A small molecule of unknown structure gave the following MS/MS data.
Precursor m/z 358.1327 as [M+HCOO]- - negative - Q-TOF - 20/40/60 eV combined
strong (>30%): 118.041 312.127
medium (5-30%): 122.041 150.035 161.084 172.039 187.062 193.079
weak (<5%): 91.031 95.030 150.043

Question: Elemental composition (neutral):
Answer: C16H16FN5O
Question: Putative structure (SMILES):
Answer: CC(NC(=O)NCc1ccc(F)cc1)c1nnc2ccccn12
Question: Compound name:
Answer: 1-[(4-fluorophenyl)methyl]-3-(1-{[1,2,4]triazolo[4,3-a]pyridin-3-yl}ethyl)urea
